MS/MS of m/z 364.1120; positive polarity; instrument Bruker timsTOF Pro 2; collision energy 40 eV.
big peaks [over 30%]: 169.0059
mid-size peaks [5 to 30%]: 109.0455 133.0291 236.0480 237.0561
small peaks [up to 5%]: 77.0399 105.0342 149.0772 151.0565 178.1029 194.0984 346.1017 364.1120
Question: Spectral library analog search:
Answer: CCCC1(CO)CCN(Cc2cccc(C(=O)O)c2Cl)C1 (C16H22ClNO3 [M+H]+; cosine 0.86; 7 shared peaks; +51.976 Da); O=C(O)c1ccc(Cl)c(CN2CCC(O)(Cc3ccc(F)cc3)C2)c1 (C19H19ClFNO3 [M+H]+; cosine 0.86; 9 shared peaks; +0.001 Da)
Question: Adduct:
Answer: [M+H]+
Question: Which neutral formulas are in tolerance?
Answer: C19H19ClFNO3 (+2.7 ppm), C10H15F2N9O2S (+2.7 ppm), C13H19F5NO3P (+6.8 ppm), C18H16F3N3S (+8.3 ppm); 111 CHNOPSFCl formulas within 10 ppm
Question: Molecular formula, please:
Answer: C19H19ClFNO3
Question: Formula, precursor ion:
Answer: C19H20ClFNO3+
Question: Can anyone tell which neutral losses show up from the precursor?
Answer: H2O (water) to 346.1017
Question: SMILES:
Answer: O=C(O)c1cccc(CN2CCC(O)(Cc3ccc(F)cc3)C2)c1Cl
